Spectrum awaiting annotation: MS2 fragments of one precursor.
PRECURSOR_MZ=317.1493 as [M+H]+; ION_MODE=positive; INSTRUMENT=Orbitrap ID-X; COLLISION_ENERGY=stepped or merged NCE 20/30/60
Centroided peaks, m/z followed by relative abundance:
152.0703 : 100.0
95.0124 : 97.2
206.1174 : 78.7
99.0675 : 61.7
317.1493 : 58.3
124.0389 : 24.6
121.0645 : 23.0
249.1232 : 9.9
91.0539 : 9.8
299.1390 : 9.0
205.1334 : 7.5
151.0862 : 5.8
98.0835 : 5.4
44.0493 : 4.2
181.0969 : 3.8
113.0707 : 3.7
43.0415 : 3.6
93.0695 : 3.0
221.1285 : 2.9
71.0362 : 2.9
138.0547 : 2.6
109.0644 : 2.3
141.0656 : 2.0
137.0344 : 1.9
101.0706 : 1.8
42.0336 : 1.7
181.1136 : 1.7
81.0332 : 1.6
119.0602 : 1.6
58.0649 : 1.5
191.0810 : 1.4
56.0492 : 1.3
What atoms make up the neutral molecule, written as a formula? C17H20N2O4. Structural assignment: Cc1ccccc1OCC(=O)NCCCNC(=O)c1ccco1.
